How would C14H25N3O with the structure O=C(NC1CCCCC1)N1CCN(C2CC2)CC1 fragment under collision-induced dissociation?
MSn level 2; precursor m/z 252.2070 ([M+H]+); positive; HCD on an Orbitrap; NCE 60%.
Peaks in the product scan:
- >30%: 56.0492 [C3H6N+] 98.0961 [C6H12N+] 127.1226 [C7H15N2+] 72.0804 [C4H10N+] 84.0804 [C5H10N+] 70.0648 [C4H8N+] 84.0679 [C4H8N2+]
- 5-30%: 55.0540 [C4H7+]
